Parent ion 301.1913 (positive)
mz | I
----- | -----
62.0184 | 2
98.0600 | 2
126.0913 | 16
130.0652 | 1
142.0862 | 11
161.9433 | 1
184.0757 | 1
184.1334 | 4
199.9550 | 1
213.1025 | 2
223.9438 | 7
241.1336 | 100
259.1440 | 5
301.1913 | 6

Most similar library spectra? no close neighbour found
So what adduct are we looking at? [M+H]+
Formula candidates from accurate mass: C18H24N2O2 (+0.8 ppm), C15H28ClF3 (+2.9 ppm), C15H25FN2O3 (-3.0 ppm); 10 CHNOPSFCl formulas within 5 ppm
Give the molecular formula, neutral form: C18H24N2O2
What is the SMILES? [nH]1cc(C2CCC(=O)N2CCCOC(C)C)c2ccccc12
Instrument: Orbitrap ID-X
Collision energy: NCE 20%
